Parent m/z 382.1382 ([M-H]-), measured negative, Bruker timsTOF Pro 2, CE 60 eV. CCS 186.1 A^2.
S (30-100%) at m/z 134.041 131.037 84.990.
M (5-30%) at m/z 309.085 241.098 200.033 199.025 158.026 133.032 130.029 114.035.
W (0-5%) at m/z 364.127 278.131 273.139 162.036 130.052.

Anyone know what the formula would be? C18H20F3N3O3
What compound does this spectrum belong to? 3-{1-[6-(trifluoromethoxy)-1H-indole-2-carbonyl]piperidin-3-yl}propanamide
Resolved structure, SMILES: NC(=O)CCC1CCCN(C(=O)c2cc3ccc(OC(F)(F)F)cc3[nH]2)C1
